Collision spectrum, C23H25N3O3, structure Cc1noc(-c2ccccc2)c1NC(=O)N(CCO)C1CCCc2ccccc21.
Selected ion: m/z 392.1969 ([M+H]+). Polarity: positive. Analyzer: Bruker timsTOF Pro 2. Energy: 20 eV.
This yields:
[130.0662, 2.1]
[131.0865, 84.5]
[134.0610, 31.8]
[147.0927, 4.7]
[158.0609, 4.4]
[175.0877, 26.1]
[218.1182, 2.0]
[262.1192, 100.0]
[392.1970, 13.7]
CCS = 190.4
